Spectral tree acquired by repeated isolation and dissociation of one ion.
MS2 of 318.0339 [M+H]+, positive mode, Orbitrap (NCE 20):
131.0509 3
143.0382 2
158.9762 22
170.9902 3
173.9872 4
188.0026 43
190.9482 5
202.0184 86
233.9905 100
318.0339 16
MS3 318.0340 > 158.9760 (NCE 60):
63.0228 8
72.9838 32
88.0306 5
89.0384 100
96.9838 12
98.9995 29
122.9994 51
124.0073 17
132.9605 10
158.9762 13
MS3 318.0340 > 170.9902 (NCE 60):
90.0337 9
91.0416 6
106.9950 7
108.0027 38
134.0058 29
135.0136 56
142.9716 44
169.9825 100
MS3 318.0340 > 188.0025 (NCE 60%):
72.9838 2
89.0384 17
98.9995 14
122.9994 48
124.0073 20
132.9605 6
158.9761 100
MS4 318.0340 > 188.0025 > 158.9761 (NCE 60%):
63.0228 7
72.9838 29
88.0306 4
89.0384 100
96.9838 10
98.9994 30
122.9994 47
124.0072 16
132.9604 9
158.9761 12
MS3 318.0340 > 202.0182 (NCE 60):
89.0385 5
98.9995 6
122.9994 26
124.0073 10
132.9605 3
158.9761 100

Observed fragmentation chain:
C11H14Cl2N5S+ -(C4H9N5S)-> C7H5Cl2+
What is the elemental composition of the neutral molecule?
C11H13Cl2N5S
Compound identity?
N-(2,6-dichlorobenzyl)-2-[(1-methyl-1H-tetrazol-5-yl)sulfanyl]ethanamine
Proposed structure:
Cn1nnnc1SCCNCc1c(Cl)cccc1Cl
